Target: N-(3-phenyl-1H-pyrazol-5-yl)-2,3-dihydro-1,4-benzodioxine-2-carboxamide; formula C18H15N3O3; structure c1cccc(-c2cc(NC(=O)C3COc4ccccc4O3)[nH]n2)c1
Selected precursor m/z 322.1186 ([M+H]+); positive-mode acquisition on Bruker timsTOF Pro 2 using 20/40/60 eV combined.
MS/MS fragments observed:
STRONG: 322.119 [C18H16N3O3+]	196.088 [C12H10N3+]	160.088 [C9H10N3+]	135.045 [C8H7O2+]
MEDIUM: 214.098 [C12H12N3O+]	184.087 [C11H10N3+]	170.072 [C10H8N3+]	118.065 [C8H8N+]	116.050 [C8H6N+]	115.055	107.050 [C7H7O+]	77.039 [C6H5+]
WEAK: 212.082 [C12H10N3O+]	186.067 [C10H8N3O+]	144.067	143.061 [C9H7N2+]
